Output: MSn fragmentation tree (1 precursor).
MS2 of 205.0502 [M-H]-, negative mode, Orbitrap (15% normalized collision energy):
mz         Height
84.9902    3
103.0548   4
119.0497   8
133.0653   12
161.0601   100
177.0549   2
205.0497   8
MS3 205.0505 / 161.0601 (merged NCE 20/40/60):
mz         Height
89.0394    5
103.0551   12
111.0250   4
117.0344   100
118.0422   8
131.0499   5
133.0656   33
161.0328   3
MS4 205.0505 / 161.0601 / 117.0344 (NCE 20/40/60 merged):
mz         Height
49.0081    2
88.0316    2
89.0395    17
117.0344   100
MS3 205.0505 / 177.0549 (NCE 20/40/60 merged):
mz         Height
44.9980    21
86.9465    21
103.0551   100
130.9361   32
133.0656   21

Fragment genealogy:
C11H9O4-, minus CO2 gives C10H9O2-, minus C2H4O gives C8H5O-
C11H9O4-, minus CO gives C10H9O3-
Question: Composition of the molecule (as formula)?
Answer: C11H10O4
Question: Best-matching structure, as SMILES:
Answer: COc1cccc2c(C)c(C(=O)O)oc12
Question: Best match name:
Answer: 7-methoxy-3-methyl-1-benzofuran-2-carboxylic acid
